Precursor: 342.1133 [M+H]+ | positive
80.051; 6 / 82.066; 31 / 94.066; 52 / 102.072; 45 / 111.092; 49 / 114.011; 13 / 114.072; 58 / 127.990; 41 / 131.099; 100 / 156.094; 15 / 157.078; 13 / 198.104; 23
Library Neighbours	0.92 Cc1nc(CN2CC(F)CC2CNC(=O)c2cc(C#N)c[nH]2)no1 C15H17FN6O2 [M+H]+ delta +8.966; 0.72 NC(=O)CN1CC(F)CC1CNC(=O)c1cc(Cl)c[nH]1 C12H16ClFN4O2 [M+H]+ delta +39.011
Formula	C14H17ClFN5O2
Fragments	131.099 C6H12FN2+, 114.072 C6H9FN+, 111.092 C6H11N2+
Smiles	n1oc(C)nc1CN1CC(F)CC1CNC(=O)c1cc(Cl)c[nH]1
Instrument	Bruker timsTOF Pro 2
Collision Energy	40 eV
Ccs	178.6
